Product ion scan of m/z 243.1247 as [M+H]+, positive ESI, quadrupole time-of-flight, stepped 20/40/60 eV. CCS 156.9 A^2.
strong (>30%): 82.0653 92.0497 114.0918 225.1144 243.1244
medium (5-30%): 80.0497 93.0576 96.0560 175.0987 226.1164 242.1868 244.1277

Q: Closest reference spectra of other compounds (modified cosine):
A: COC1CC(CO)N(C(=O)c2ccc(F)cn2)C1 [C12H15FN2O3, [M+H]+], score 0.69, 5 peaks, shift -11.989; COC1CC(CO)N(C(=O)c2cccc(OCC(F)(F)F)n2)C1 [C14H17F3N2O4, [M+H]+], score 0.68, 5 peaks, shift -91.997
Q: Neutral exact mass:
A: 242.1168
Q: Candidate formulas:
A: C5H16ClFN8 (+1.5 ppm), C13H14N4O (+2.7 ppm), C9H19FO6 (+3.5 ppm), C13H22S2 (+4.7 ppm), C10H20F2O2S (+9.2 ppm); 13 CHNOPSFCl formulas within 10 ppm
Q: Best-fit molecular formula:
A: C13H14N4O
Q: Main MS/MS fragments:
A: 225.1144 C13H13N4+; 175.0987 C9H11N4+; 96.0560 C4H6N3+; 93.0576 C6H7N+; 92.0497 C6H6N+; 80.0497 C5H6N+
Q: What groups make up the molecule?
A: amide; pyridine; pyrazole
Q: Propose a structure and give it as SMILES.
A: O=C(Nc1ccn(Cc2ccncc2)n1)C1CC1
